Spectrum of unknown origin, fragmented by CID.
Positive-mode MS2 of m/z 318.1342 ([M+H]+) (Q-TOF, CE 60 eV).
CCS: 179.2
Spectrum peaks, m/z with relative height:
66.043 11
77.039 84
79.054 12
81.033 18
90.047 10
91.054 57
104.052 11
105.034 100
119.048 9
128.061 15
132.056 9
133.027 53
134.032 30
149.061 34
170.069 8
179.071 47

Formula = C17H19NO5
Smiles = COC(=O)c1cc(CNC(=O)CCc2ccco2)ccc1OC
Name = methyl 5-{[3-(furan-2-yl)propanamido]methyl}-2-methoxybenzoate
